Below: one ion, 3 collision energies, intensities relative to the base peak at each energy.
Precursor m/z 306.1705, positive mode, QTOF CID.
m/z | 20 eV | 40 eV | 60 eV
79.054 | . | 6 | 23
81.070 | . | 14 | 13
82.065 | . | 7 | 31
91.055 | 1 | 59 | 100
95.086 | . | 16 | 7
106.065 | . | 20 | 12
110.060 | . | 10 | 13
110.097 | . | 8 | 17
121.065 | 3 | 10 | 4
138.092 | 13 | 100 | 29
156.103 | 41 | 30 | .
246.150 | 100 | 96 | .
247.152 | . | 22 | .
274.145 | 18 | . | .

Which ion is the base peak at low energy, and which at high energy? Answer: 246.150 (C15H20NO2+) and 91.055 (C7H7+), respectively.
Which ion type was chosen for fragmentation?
[M+H]+
Anyone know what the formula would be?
C17H23NO4
Can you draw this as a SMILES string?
COC(C(=O)N1CCCCC1CCC(=O)O)c1ccccc1
